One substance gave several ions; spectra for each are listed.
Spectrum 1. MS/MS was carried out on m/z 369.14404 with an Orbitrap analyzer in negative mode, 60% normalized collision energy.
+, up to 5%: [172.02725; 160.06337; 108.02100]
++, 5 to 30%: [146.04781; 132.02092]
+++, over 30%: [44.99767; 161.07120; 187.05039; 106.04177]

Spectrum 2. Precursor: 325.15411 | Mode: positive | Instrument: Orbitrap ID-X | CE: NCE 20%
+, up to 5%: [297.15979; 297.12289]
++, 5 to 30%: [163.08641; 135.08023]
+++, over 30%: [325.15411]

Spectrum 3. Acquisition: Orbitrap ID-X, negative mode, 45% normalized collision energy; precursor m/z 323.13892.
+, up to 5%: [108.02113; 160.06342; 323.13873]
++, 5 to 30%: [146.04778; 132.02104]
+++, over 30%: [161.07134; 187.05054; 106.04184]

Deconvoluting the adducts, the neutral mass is 324.1458 from 369.14404 as [M+HCOO]-; 324.1468 from 325.15411 as [M+H]+; 324.1462 from 323.13892 as [M-H]-.
Formula	C19H20N2O3
Fragments	from the [M+H]+ precursor, 163.08641 C9H11N2O+; 135.08023 C9H11O+
Smiles	C1C(=O)N(C)c2ccc(NC(=O)Cc3ccc(OCC)cc3)cc21
